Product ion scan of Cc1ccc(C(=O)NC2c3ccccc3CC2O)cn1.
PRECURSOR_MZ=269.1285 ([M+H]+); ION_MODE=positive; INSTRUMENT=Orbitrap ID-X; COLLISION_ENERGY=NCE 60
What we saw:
91.054 31 C7H7+
92.049 83 C6H6N+
93.057 28 C6H7N+
94.065 366 C6H8N+
95.049 24
96.044 27
110.060 238
115.054 27 C9H7+
120.044 45 C7H6NO+
122.060 33 C7H8NO+
137.071 999 C7H9N2O+
138.055 32
